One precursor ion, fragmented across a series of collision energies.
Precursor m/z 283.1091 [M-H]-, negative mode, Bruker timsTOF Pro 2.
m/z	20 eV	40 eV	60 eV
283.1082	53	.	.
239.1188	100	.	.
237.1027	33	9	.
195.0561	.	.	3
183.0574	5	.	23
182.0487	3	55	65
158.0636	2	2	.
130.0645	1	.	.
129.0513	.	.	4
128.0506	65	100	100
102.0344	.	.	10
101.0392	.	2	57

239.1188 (C15H15N2O-) rules the low-energy spectrum, and 128.0506 (C9H6N-) rules the high-energy one.
Question: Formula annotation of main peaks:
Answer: 239.1188 C15H15N2O-, 237.1027 C15H13N2O-, 183.0574 C11H7N2O-, 182.0487 C11H6N2O-, 128.0506 C9H6N-
Question: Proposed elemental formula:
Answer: C16H16N2O3
Question: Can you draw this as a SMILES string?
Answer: O=C(NC(CC1CC1)C(=O)O)c1cccc2cnccc12
